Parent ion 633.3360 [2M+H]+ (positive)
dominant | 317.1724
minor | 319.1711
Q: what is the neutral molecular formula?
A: C15H20N6O2
Q: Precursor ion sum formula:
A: C30H41N12O4+
Q: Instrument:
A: Bruker timsTOF Pro 2
Q: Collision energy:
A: 20 eV
